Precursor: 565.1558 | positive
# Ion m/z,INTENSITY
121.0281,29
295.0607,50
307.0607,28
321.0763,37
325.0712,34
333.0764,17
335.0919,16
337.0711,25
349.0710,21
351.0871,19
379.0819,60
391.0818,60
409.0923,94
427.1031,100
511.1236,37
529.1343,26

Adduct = [M+H]+
Neutral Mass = 564.1479
Formula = C26H28O14
Precursor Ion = C26H29O14+
Fragments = 427.1031 C22H19O9+, 409.0923 C22H17O8+, 391.0818 C22H15O7+, 379.0819 C21H15O7+, 295.0607 C17H11O5+
Np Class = Shikimates and Phenylpropanoids; Flavonoids
Smiles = O=c1cc(-c2ccc(O)cc2)oc2c(C3OCC(O)C(O)C3O)c(O)c(C3OC(CO)C(O)C(O)C3O)c(O)c12
Name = Schaftoside
Reported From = Passiflora incarnata, Vitex polygama, Vitex lucens and 40 more
Instrument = Orbitrap ID-X
Collision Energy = NCE 20/30/60 merged
